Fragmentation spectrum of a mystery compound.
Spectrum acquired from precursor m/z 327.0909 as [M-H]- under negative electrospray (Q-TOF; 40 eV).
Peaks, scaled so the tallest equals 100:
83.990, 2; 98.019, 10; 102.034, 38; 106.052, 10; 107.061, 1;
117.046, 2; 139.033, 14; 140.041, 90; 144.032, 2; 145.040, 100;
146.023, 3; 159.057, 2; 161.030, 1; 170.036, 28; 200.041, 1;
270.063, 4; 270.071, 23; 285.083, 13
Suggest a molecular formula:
C16H16N4O2S
Structure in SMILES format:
CCc1nc(NC(=O)c2ccccc2-c2nnc(C)o2)sc1C
